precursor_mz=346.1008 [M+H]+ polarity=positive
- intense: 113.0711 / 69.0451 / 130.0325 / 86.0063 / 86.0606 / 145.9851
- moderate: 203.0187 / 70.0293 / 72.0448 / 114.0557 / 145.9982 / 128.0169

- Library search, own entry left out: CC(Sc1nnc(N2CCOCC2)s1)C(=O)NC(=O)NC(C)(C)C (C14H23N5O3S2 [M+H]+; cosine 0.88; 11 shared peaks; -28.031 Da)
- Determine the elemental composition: C12H19N5O3S2
- Which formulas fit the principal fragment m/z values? 145.9851 C3H4N3S2+, 114.0557 C5H8NO2+, 113.0711 C5H9N2O+, 86.0606 C4H8NO+, 86.0063 C3H4NS+, 72.0448 C3H6NO+, 70.0293 C3H4NO+, 69.0451 C3H5N2+
- The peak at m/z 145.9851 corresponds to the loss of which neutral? C9H16N2O3
- Give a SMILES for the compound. CCNC(=O)NC(=O)C(C)Sc1nnc(N2CCOCC2)s1
- Identified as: 3-ethyl-1-(2-{[5-(morpholin-4-yl)-1,3,4-thiadiazol-2-yl]sulfanyl}propanoyl)urea
- MS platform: Bruker timsTOF Pro 2
- CE: 60 eV
- Collision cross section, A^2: 181.1
